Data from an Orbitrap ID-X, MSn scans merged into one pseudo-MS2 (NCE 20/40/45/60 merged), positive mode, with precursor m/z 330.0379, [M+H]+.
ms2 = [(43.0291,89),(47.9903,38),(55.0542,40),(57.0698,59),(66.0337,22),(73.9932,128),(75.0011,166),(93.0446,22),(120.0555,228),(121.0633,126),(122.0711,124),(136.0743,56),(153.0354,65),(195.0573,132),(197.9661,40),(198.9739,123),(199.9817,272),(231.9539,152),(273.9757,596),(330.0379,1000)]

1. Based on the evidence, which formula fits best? C11H16BrN5S
2. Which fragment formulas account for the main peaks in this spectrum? 273.9757 C7H9BrN5S+; 195.0573 C7H9N5S+; 57.0698 C4H9+; 55.0542 C4H7+
3. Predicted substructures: pyrazole; aryl bromide
4. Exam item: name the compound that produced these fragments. N-[5-(4-bromo-1,5-dimethyl-1H-pyrazol-3-yl)-1,3,4-thiadiazol-2-yl]-N-isobutylamine
5. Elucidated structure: n1nc(-c2nn(C)c(C)c2Br)sc1NCC(C)C
